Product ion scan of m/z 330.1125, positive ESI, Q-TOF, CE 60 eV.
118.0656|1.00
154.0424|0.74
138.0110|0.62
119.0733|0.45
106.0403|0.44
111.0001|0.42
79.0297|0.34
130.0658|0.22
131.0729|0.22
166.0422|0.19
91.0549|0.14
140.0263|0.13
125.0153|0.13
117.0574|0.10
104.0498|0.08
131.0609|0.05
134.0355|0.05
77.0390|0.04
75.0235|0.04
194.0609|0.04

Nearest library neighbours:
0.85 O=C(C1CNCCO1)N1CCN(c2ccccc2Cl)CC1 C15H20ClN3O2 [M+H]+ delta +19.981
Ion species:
[M+H]+
Assigned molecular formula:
C16H16ClN5O
Main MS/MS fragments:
154.0424 C8H9ClN+; 138.0110 C7H5ClN+; 130.0658 C9H8N+; 119.0733 C8H9N+; 118.0656 C8H8N+; 111.0001 C6H4Cl+; 106.0403 C5H4N3+; 79.0297 C4H3N2+
What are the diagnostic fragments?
125.0153 = chlorobenzyl
Which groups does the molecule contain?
amide, aniline nitrogen, nitrile, benzene ring, piperazine, imidazole, aryl chloride
Assigned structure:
N#Cc1nccn1CC(=O)N1CCN(c2cccc(Cl)c2)CC1
Name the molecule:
1-{2-[4-(3-chlorophenyl)piperazin-1-yl]-2-oxoethyl}-1H-imidazole-2-carbonitrile
